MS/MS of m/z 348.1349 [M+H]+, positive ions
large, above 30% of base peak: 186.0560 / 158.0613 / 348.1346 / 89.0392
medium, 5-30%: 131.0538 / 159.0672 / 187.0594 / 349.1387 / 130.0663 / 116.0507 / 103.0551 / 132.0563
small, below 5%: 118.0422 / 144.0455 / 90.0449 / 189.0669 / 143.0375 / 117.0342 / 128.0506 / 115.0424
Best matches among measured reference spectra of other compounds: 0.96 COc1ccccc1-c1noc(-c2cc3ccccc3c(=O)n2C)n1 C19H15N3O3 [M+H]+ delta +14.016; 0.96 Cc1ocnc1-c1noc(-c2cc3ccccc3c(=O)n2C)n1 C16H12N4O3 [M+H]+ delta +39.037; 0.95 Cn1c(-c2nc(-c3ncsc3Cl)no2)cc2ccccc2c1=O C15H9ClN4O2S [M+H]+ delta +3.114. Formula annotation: C20H17N3O3. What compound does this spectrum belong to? 3-{3-[4-(methoxymethyl)phenyl]-1,2,4-oxadiazol-5-yl}-2-methyl-1,2-dihydroisoquinolin-1-one. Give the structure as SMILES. COCc1ccc(-c2noc(-c3cc4ccccc4c(=O)n3C)n2)cc1. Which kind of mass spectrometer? Bruker timsTOF Pro 2. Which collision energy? stepped 20/40/60 eV. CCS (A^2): 189.4.
